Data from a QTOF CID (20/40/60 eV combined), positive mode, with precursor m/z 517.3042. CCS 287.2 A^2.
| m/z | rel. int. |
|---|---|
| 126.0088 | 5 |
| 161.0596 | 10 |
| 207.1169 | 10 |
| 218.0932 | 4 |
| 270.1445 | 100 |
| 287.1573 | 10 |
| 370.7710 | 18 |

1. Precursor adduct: [2M+Na]+
2. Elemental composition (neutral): C15H21NO2
3. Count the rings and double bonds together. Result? 6
4. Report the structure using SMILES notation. Cc1ccc(C(N)=O)cc1OCCC1CCCC1
